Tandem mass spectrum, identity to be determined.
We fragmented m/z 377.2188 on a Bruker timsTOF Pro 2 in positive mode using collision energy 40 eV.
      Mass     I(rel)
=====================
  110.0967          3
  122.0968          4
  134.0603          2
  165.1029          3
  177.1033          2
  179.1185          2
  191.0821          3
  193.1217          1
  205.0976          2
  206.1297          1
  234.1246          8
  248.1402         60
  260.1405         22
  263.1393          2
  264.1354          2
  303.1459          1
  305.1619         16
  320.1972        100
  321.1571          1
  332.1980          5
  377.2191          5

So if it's [M+H]+, the molecule itself is 377.2188 - 1.0073 = 376.2115 Da.
A 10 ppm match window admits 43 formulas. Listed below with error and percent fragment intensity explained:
C10H30FN8O4P +0.9 ppm, 93%
C19H28N4O4 +1.2 ppm, 99%
C12H25FN10O3 +5.3 ppm, 91%
C15H24N10O2 +8.4 ppm, 88%
The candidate C19H28N4O4 wins on explained fragment intensity; error +1.2 ppm, RDBE 8.
Given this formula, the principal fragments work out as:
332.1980 C18H26N3O3+, loss of formamide (or NH3 + CO) (CH3NO)
320.1972 C17H26N3O3+, loss of C2H3NO
305.1619 C15H21N4O3+, loss of C4H8O
260.1405 C14H18N3O2+, loss of C5H11NO2
248.1402 C13H18N3O2+, loss of C6H11NO2
234.1246 C12H16N3O2+, loss of C7H13NO2
122.0968 C8H12N+, loss of C11H17N3O4
Substructure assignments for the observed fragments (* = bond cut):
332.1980 *CCC(*)N1CCC(c2ncc(C(=O)N3CCOCC3(C)C)o2)CC1
320.1972 *CC(*)N1CCC(c2ncc(C(=O)N3CCOCC3(C)C)o2)CC1
305.1619 *CCN(*)C(=O)c1cnc(C2CCN(C3CCNC3=O)CC2)o1
234.1246 *c1cnc(C2CCN(C3CCNC3=O)CC2)o1
Answer: C19H28N4O4, CC1(C)COCCN1C(=O)c1cnc(C2CCN(C3CCNC3=O)CC2)o1
Alternative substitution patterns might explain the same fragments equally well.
